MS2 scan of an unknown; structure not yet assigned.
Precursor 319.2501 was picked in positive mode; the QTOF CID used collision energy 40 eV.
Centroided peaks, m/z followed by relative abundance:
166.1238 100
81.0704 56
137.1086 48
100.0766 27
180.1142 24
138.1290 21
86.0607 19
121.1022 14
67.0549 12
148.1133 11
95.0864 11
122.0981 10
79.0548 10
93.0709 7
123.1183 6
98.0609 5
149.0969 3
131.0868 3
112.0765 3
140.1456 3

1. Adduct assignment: [M+H]+
2. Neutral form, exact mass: 318.2420
3. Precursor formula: C18H31N4O+
4. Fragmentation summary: 180.1142 C9H14N3O+, 166.1238 C10H16NO+, 137.1086 C8H13N2+, 100.0766 C5H10NO+, 81.0704 C6H9+
5. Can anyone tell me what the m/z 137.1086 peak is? C8H13N2+
6. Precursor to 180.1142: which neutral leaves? C9H17N
7. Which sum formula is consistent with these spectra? C18H30N4O
8. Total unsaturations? 6
9. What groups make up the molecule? urea; pyrrolidine; pyrazole
10. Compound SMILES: Cc1nn(C)c(C)c1CCNC(=O)N1CCCC1C1CCCC1
